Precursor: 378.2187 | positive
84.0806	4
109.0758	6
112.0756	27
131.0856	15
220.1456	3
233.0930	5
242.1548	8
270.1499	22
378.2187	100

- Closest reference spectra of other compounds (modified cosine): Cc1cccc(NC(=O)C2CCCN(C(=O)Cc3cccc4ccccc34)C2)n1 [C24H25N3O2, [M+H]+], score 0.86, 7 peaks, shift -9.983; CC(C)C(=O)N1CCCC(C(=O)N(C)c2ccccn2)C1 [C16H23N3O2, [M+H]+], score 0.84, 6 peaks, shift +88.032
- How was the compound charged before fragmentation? [M+H]+
- Formulas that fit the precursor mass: C15H31F4N3OS (-2.6 ppm), C14H29FN7O2P (+2.6 ppm), C23H27N3O2 (+2.9 ppm); 25 CHNOPSFCl formulas within 5 ppm
- Which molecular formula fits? C23H27N3O2
- Identify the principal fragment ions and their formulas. 270.1499 C17H20NO2+, 242.1548 C16H20NO+, 131.0856 C10H11+, 112.0756 C6H10NO+, 109.0758 C6H9N2+
- Are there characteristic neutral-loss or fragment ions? 84.0806 = tetrahydropyridinium (piperidine type)
- Structure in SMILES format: Cc1ccc(NC(=O)C2CCCN(C(=O)C3(c4ccccc4)CCC3)C2)nc1
- Instrument: Orbitrap ID-X
- Collision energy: NCE 20
